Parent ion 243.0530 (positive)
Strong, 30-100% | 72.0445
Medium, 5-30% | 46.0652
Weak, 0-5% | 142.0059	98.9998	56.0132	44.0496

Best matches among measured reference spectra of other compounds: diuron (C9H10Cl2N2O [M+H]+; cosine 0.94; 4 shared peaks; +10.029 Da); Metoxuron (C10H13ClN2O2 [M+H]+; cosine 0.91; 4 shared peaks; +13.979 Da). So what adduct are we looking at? [M+H]+. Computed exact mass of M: 242.0458. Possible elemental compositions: C10H11ClN2O3 (-0.4 ppm), C8H13ClF2N2S (+0.5 ppm), C9H3FN8 (-3.1 ppm), C5H12Cl2N6O (+3.1 ppm); 11 CHNOPSFCl formulas within 5 ppm. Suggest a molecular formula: C10H11ClN2O3. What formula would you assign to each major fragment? 72.0445 C3H6NO+; 46.0652 C2H8N+. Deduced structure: c1(NC(=O)N(C)C)ccc(C(=O)O)c(Cl)c1. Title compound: 2-chloro-4-[(dimethylcarbamoyl)amino]benzoic acid. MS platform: Orbitrap ID-X. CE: 60% (normalized).
